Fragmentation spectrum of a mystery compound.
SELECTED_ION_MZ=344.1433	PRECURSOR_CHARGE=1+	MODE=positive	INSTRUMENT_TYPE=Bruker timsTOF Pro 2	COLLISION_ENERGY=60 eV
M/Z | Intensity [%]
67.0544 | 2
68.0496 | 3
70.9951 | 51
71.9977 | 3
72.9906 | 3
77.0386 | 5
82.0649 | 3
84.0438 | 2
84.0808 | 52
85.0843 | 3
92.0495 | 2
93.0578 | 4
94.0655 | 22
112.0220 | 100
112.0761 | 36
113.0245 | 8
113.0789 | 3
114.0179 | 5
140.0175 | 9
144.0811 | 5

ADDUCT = [M+H]+
NEUTRAL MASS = 343.1354
PRECURSOR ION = C18H22N3O2S+
FRAGMENTS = 140.0175 C6H6NOS+, 112.0761 C6H10NO+, 112.0220 C5H6NS+, 94.0655 C6H8N+, 84.0808 C5H10N+
DIAGNOSTIC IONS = 84.0808 = tetrahydropyridinium (piperidine type), 77.0386 = phenyl
FORMULA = C18H21N3O2S
RDBE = 10
GROUPS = amide, benzene ring, piperidine, thiazole
SMILES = Cc1nc(CC(=O)N2CCC(C(=O)Nc3ccccc3)CC2)cs1
